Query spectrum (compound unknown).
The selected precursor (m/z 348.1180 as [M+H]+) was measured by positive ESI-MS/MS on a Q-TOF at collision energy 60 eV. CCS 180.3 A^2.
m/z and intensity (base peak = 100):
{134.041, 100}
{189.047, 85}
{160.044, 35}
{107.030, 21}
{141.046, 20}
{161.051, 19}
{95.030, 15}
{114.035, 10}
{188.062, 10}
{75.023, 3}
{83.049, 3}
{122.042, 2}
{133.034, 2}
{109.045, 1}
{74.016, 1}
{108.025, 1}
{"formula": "C17H18FN3O2S", "name": "1-(4-fluorophenyl)-3-{octahydropyrano[3,4-b][1,4]thiazine-1-carbonyl}-1H-pyrazole", "smiles": "O=C(c1ccn(-c2ccc(F)cc2)n1)N1CCSC2COCCC21"}
